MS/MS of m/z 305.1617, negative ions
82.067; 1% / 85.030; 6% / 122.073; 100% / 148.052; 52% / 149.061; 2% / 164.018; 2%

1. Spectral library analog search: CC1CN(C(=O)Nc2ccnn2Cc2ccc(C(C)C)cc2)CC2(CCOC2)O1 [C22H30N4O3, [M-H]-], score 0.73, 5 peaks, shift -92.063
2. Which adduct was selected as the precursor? [M-H]-
3. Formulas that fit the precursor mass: C15H22N4O3 (-0.7 ppm), C14H27ClN2O3 (-6.7 ppm), C13H21F3N4O (+7.3 ppm); 17 CHNOPSFCl formulas within 10 ppm
4. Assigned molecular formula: C15H22N4O3
5. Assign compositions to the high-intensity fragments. 148.052 C7H6N3O-, 122.073 C6H8N3-, 85.030 C4H5O2-
6. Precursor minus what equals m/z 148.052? C8H15NO2
7. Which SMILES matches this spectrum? Cc1cc(NC(=O)N2CC(C)OC3(CCOC3)C2)nnc1C
8. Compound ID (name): N-(5,6-dimethylpyridazin-3-yl)-7-methyl-2,6-dioxa-9-azaspiro[4.5]decane-9-carboxamide
9. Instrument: Bruker timsTOF Pro 2
10. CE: 40 eV
11. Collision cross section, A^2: 181.7
